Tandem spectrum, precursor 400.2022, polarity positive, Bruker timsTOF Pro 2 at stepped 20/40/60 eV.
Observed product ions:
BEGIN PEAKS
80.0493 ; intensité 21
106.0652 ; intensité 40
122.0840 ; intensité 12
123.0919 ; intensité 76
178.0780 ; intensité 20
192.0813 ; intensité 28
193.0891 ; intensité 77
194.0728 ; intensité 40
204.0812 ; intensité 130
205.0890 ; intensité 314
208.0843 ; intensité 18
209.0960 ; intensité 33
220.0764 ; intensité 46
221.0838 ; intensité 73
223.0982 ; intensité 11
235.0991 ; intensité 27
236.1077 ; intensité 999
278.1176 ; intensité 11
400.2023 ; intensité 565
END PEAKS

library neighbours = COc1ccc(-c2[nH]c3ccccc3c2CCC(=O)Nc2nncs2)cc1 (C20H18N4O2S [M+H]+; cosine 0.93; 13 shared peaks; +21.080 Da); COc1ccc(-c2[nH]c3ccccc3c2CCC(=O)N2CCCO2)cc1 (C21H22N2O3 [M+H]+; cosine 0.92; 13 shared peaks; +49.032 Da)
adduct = [M+H]+
neutral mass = 399.1947
candidate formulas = C25H25N3O2 (+0.6 ppm), C17H26F5N3O2 (+1.0 ppm), C13H28F2N7O3P (-2.5 ppm), C14H28ClF2N7O2 (-3.0 ppm), C13H31FN7O2PS (-8.1 ppm); 77 CHNOPSFCl formulas within 10 ppm
formula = C25H25N3O2
smiles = c1cccc2c(CCC(=O)NC(C)c3ccncc3)c(-c3ccc(OC)cc3)[nH]c12
